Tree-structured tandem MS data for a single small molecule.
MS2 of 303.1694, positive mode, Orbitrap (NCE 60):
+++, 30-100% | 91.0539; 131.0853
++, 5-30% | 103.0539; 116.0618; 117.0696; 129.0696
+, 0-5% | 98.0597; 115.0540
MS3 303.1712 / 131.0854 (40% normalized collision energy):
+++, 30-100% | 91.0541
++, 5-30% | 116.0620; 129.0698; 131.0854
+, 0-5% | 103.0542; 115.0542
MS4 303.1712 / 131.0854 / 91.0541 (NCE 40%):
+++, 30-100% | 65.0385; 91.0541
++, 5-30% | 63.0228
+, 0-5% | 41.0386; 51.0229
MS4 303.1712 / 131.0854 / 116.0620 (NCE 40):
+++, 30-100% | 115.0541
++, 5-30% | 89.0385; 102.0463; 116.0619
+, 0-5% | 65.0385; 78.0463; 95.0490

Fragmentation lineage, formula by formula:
C17H23N2O3+, minus C7H12N2O3 gives C10H11+, minus C3H4 gives C7H7+
C17H23N2O3+, minus C7H12N2O3 gives C10H11+, minus CH3 gives C9H8+
1. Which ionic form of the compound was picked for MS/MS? [M+H]+
2. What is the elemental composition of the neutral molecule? C17H22N2O3
3. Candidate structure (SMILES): NC(=O)C1(O)CCN(C(=O)C2(Cc3ccccc3)CC2)CC1
